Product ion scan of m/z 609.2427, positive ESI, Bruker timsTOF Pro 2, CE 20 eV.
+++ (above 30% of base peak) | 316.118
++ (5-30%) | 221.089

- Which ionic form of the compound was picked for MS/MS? [2M+Na]+
- If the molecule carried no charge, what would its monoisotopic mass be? 293.1263
- Give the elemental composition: C15H19NO5
